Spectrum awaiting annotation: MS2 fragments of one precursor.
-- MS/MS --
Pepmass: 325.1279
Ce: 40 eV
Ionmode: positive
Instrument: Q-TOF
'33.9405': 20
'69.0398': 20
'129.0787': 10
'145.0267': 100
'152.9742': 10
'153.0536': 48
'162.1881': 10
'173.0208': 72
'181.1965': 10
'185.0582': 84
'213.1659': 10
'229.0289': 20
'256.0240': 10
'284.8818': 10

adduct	[M+H]+
formula	C15H15F3N4O
groups	amide; benzene ring; piperidine; aryl fluoride
smiles	O=C(c1ccc(C(F)F)c(F)c1)N1CCC(n2ccnn2)CC1
